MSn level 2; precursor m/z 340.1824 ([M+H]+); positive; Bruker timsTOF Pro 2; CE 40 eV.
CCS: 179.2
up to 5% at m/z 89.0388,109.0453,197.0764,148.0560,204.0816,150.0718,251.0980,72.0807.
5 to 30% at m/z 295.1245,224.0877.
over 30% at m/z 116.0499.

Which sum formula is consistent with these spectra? C20H22FN3O
Structure, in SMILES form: CN(C)CCN(Cc1cccc(C#N)c1)C(=O)Cc1cccc(F)c1
Title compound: N-[(3-cyanophenyl)methyl]-N-[2-(dimethylamino)ethyl]-2-(3-fluorophenyl)acetamide
